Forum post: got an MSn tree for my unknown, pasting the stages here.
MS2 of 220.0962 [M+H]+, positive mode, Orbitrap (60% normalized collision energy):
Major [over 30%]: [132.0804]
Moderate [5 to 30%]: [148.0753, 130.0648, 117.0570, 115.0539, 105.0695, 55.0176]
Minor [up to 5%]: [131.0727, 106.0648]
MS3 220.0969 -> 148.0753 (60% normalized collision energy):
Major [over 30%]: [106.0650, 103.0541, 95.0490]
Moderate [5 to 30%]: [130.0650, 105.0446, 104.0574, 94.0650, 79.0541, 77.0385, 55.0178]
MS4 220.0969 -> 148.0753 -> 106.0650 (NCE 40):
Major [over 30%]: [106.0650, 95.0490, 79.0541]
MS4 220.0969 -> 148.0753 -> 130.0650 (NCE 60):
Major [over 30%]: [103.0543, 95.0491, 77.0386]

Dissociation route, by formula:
C12H14NO3+ -(C3H4O2)-> C9H10NO+ -(C2H2O)-> C7H8N+
C12H14NO3+ -(C3H4O2)-> C9H10NO+ -(H2O)-> C9H8N+
formula	C12H13NO3
smiles	c12ccccc1CCC(=O)N2CCC(=O)O
